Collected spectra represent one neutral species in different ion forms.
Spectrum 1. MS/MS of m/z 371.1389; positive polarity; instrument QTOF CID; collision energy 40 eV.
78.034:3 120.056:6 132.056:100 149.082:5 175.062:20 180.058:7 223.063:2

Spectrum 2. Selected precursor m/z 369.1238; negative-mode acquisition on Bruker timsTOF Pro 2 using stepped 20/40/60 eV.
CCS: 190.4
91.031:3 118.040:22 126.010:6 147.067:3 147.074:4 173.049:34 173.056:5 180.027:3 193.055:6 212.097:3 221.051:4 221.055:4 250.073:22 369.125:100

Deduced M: 370.1316 from 371.1389 as [M+H]+, 370.1311 from 369.1238 as [M-H]-.
Q: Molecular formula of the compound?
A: C18H19ClN6O
Q: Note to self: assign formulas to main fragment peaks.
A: from the [M+H]+ precursor, 180.058 C10H11ClN+; 175.062 C8H7N4O+; 149.082 C7H9N4+; 132.056 C7H6N3+; 120.056 C6H6N3+
Q: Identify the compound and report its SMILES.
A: O=C(NCc1nnc2ccccn12)NC1CCN(c2cccc(Cl)c2)C1
